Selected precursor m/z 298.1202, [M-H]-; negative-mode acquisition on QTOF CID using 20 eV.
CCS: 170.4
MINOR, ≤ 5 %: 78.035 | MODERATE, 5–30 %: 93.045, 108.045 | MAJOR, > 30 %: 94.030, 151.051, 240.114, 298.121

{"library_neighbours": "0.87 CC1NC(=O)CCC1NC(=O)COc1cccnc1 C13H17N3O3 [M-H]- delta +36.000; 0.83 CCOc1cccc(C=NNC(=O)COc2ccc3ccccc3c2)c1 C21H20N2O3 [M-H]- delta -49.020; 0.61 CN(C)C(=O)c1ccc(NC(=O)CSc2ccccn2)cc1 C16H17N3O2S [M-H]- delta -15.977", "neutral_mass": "299.1270", "candidate_formulas": "C16H17N3O3 (+1.6 ppm), C8H21N5O5S (+3.8 ppm), C14H22NO4P (-3.9 ppm), C11H26ClN3S2 (+6.0 ppm); 32 CHNOPSFCl formulas within 10 ppm", "formula": "C16H17N3O3", "fragments": "240.114 C14H14N3O-; 151.051 C7H7N2O2-; 108.045 C6H6NO-; 94.030 C5H4NO-", "groups": "amide; pyridine", "smiles": "O=C(COc1cccnc1)NC1CCOC1c1cccnc1"}
